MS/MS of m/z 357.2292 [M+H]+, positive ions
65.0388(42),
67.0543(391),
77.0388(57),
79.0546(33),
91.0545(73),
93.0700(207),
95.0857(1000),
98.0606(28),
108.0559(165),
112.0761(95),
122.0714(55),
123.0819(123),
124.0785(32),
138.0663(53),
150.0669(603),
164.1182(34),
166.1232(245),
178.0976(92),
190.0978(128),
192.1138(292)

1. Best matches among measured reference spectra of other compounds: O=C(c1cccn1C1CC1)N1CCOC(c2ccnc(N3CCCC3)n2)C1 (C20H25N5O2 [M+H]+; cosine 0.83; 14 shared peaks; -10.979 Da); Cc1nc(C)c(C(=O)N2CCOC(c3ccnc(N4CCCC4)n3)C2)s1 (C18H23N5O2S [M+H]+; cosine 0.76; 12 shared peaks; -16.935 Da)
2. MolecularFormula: C20H28N4O2
3. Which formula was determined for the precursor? C20H29N4O2+
4. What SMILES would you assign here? N1(C(=O)C2=CCCCCC2)CCOC(c2ccnc(N3CCCC3)n2)C1
5. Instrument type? Bruker timsTOF Pro 2
6. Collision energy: 60 eV
7. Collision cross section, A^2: 192.7
